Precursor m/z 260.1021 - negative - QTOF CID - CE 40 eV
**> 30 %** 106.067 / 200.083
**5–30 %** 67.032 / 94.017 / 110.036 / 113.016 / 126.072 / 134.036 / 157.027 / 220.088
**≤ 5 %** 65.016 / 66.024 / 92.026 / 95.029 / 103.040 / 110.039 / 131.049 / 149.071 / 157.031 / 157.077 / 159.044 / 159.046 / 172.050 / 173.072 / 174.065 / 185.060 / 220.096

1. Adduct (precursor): [M-H]-
2. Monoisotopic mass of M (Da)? 261.1089
3. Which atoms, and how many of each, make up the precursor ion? C11H13F3N3O-
4. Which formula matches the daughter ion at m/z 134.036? C6H4N3O-
5. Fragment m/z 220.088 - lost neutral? F2H2
6. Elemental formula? C11H14F3N3O
7. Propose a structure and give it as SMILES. O=C(c1cnc[nH]1)N1CCCC(CC(F)(F)F)C1
8. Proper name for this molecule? 1-(1H-imidazole-5-carbonyl)-3-(2,2,2-trifluoroethyl)piperidine
